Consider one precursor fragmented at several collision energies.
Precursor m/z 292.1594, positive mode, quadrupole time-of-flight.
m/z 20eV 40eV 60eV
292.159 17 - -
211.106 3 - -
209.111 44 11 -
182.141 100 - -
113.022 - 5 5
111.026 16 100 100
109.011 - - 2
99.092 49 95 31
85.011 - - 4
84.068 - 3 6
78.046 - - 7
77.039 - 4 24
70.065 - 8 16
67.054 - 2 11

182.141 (C8H16N5+) dominates at low energy and 111.026 (C6H7S+) at high energy.
- Ion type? [M+H]+
- Major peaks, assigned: 209.111 C11H17N2S+; 182.141 C8H16N5+; 111.026 C6H7S+; 99.092 C5H11N2+; 70.065 C4H8N+; 67.054 C5H7+
- Top-ranked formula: C14H21N5S
- Canonical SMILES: s1ccc(C(C)N2CCN(Cc3nncn3C)CC2)c1
- Record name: 1-[(4-methyl-4H-1,2,4-triazol-3-yl)methyl]-4-[1-(thiophen-3-yl)ethyl]piperazine
